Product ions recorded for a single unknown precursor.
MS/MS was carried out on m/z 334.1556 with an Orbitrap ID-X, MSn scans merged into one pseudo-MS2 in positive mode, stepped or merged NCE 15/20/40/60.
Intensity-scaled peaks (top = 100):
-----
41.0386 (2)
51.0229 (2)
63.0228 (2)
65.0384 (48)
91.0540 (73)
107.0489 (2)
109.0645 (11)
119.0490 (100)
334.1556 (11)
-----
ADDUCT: [M+H]+
FORMULA: C20H19N3O2
SMILES: C(c1nc(C2CC2)no1)c1ccccc1NC(=O)c1ccccc1C
